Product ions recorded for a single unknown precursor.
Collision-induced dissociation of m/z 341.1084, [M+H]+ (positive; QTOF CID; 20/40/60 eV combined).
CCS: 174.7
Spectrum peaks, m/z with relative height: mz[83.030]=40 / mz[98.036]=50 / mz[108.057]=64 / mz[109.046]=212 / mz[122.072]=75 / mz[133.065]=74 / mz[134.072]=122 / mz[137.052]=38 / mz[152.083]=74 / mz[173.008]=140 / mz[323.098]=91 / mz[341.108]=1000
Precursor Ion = C14H18FN4O3S+
Fragments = 323.098 C14H16FN4O2S+, 173.008 C7H6FO2S+, 109.046 C7H6F+
Diagnostic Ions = 109.046 = fluorobenzyl
Formula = C14H17FN4O3S
Groups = sulfonamide, benzene ring, aryl fluoride
Smiles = Cc1cccc(S(=O)(=O)NCC2CCC(c3ncn[nH]3)O2)c1F
